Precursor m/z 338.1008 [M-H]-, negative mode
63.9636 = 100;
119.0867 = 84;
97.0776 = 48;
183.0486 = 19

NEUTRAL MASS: 339.1075
CANDIDATE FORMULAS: C11H18FN3O8 (+0.8 ppm), C9H20F3N3O5S (+1.5 ppm), C15H21N3O2S2 (+1.6 ppm), C12H19F2N3O4S (+4.8 ppm), C15H15F6NO (+6.8 ppm); 70 CHNOPSFCl formulas within 10 ppm
FORMULA: C15H21N3O2S2
GROUPS: sulfone; benzene ring
SMILES: c1(CS(=O)(=O)c2nnc(NCC(C)C)s2)c(C)cccc1C
INSTRUMENT: Bruker timsTOF Pro 2
COLLISION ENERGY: 40 eV
CCS: 182.0
